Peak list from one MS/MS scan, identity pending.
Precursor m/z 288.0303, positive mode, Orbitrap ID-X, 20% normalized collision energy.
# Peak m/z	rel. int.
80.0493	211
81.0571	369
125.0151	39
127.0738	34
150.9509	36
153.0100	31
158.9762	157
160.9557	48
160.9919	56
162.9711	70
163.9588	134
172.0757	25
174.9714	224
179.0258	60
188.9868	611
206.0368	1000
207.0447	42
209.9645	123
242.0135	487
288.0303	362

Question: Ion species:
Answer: [M+H]+
Question: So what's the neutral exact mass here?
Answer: 287.0228
Question: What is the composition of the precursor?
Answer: C11H12Cl2N3O2+
Question: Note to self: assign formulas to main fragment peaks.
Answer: 188.9868 C8H7Cl2O+, 174.9714 C7H5Cl2O+, 162.9711 C6H5Cl2O+, 160.9919 C7H7Cl2+, 160.9557 C6H3Cl2O+, 158.9762 C7H5Cl2+, 127.0738 C5H9N3O+, 125.0151 C7H6Cl+
Question: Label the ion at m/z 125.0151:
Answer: C7H6Cl+
Question: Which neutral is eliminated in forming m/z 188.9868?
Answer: C3H5N3O
Question: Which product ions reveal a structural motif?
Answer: 125.0151 = chlorobenzyl
Question: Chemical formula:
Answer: C11H11Cl2N3O2
Question: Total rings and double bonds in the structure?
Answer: 7
Question: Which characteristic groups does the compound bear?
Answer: alcohol; benzene ring; aryl chloride
Question: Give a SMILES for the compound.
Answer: OCc1cn(CCOc2c(Cl)cccc2Cl)nn1
